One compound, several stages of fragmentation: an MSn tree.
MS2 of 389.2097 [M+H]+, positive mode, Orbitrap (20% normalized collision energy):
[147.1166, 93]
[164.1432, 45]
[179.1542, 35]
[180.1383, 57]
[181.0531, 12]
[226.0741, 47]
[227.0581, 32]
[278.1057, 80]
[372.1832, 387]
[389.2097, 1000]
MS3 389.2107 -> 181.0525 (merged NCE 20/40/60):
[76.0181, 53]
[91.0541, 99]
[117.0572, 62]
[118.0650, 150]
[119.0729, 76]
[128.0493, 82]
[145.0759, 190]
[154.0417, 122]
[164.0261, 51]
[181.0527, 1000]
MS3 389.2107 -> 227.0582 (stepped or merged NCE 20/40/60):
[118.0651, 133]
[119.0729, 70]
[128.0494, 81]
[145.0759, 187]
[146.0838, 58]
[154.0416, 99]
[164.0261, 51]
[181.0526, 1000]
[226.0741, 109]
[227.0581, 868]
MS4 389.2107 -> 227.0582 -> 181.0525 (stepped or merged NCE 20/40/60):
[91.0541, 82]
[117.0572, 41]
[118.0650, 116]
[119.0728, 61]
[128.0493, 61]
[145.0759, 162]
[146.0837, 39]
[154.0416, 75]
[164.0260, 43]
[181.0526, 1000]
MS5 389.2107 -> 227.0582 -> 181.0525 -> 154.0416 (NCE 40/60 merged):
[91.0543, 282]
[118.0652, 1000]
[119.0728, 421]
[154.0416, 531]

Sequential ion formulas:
C21H30ClN4O+ -(C12H20N2O)-> C9H10ClN2+
{"formula": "C21H29ClN4O", "smiles": "O=C(c1ccc(Cl)c(N2CCCC2)n1)N1CCCCC12CC1CCC(C2)N1", "name": "1'-[5-chloro-6-(pyrrolidin-1-yl)pyridine-2-carbonyl]-8-azaspiro[bicyclo[3.2.1]octane-3,2'-piperidine]"}
